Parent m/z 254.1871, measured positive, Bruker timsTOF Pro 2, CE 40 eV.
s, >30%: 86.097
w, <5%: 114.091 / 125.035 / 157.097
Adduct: [M+H]+
Neutral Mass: 253.1790
Precursor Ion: C13H24N3O2+
Fragments: 114.091 C6H12NO+; 86.097 C5H12N+
Formula: C13H23N3O2
Rdbe: 4
Groups: amide; tertiary amine
Smiles: CCN(CC)CC(=O)Nc1cc(C(C)(C)C)no1
